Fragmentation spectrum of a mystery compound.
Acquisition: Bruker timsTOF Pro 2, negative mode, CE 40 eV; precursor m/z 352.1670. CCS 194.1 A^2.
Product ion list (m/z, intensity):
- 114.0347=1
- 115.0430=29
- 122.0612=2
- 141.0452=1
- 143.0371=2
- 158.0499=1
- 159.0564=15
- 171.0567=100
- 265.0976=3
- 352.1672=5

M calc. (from [M-H]-): 352.1670 + 1.0073 = 353.1743 Da
Of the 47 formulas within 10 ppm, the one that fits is C20H23N3O3 (+0.9 ppm, RDBE 11).
Annotated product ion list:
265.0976 C16H13N2O2-, loss of morpholine (C4H9NO)
171.0567 C10H7N2O-, loss of C10H15NO2
159.0564 C9H7N2O-, loss of C11H15NO2
115.0430 C8H5N-, loss of C12H17N2O3
Substructures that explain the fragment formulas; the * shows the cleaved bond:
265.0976 *C(CNC(=O)c1ccc2cc[nH]c2c1)c1ccc(C)o1
171.0567 *CNC(=O)c1ccc2cc[nH]c2c1
159.0564 *NC(=O)c1ccc2cc[nH]c2c1
115.0430 *c1ccc2cc[nH]c2c1
These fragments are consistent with N-[2-(5-methylfuran-2-yl)-2-(morpholin-4-yl)ethyl]-1H-indole-6-carboxamide, C20H23N3O3 (Cc1ccc(C(CNC(=O)c2ccc3cc[nH]c3c2)N2CCOCC2)o1).
